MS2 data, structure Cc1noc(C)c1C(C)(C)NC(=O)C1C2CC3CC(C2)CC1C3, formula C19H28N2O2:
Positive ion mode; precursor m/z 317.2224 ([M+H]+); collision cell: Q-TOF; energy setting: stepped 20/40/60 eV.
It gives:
peaks <- data.frame(m_z = c(77.0387, 81.0573, 93.0701, 96.0812, 104.0499, 135.1174, 138.0919, 159.0560, 162.1281, 180.1388, 317.2232),
  y = c(57, 43, 46, 300, 55, 216, 774, 151, 45, 308, 999),
  label = c(NA, "C5H7N+", "C7H9+", "C6H10N+", "C7H6N+", "C10H15+", "C8H12NO+", "C9H7N2O+", "C11H16N+", "C11H18NO+", "C19H29N2O2+"))
CCS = 181.4
